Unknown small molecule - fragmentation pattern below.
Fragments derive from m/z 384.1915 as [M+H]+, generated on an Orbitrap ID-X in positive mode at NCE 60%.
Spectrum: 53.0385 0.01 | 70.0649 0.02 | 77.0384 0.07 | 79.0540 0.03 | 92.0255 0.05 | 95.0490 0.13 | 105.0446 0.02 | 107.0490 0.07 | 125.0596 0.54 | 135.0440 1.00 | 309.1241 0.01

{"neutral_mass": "383.1845", "precursor_ion": "C21H26N3O4+", "fragments": "135.0440 C8H7O2+, 107.0490 C7H7O+, 95.0490 C6H7O+, 92.0255 C6H4O+, 77.0384 C6H5+", "diagnostic_ions": "135.0440 = methylenedioxybenzyl or methoxybenzoyl, 77.0384 = phenyl", "formula": "C21H25N3O4", "rdbe": "11", "class": "Benzene and substituted derivatives / Anilides", "groups": "ester, amide, methoxy, tertiary amine, aniline nitrogen, benzene ring, piperazine", "smiles": "COC(=O)c1ccc(N2CCN(C)CC2)c(NC(=O)c2cccc(OC)c2)c1"}
